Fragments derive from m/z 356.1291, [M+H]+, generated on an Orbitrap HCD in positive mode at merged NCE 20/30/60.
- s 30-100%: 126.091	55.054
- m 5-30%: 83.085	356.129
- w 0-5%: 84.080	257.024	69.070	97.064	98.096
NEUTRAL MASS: 355.1218
FRAGMENTS: 126.091 C7H12NO+; 83.085 C6H11+; 55.054 C4H7+
FORMULA: C17H23Cl2N3O
RDBE: 7
SMILES: c1(N2CCN(C(=O)N3CCC(C)CC3)CC2)cc(Cl)ccc1Cl
